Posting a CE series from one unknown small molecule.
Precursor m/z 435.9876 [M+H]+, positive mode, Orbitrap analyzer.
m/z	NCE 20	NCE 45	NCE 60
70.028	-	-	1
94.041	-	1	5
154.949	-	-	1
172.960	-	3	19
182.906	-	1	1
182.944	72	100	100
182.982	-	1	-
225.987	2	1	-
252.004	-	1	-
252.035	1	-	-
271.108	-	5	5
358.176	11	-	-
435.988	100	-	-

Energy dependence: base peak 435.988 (C18H16BrClN3OS+) at low CE -> 182.944 (C7H4BrO+) at high CE.
formula: C18H15BrClN3OS
smiles: O=C(c1cccc(Br)c1)N1CCN(c2nc3ccc(Cl)cc3s2)CC1
